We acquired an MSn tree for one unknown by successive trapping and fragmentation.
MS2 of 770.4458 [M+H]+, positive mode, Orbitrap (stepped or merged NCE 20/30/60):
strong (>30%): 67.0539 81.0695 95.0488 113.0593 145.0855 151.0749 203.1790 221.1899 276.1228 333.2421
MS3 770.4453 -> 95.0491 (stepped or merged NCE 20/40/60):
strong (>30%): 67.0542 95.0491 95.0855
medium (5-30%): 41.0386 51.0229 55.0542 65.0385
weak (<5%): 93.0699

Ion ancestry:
C43H64NO11+ -(C37H57NO10)-> C6H7O+
Determine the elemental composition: C43H63NO11. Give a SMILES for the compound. C12=CC=CC(C)C(OC3CC(OC)C(O)C(C)O3)C(C)=CCC3CC(CC4(CCC(C)C(C5CCCCC5)O4)O3)OC(=O)C3C=C(C)C(=NO)C(OC1)C23O. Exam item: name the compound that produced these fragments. selamectin.
